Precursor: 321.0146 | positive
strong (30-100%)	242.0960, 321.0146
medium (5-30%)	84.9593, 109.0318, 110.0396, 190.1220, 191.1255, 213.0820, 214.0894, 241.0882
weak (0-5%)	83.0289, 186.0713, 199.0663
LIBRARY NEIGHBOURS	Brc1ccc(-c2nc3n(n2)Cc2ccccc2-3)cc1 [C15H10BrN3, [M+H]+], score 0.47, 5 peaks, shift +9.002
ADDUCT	[M+H]+
FORMULA	C13H10BrFN4
FRAGMENTS	242.0960 C13H11FN4+, 241.0882 C13H10FN4+
RDBE	10
SMILES	Cc1cc2nn(-c3ccc(F)cc3)nc2c(Br)c1N
INSTRUMENT	Orbitrap ID-X
COLLISION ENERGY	merged NCE 20/45/60
